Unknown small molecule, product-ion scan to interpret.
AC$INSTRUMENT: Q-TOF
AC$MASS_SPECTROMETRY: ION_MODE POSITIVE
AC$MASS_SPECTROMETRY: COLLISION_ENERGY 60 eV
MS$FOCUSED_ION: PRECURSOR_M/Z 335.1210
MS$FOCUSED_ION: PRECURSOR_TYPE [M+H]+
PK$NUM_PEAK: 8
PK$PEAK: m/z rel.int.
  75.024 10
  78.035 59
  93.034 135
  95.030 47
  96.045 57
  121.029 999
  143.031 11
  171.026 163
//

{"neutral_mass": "334.1129", "fragments": "171.026 C8H5F2O2+", "formula": "C17H16F2N2O3", "smiles": "O=C(c1ccc(OC(F)F)cc1)N1CCC(Oc2ccccn2)C1"}
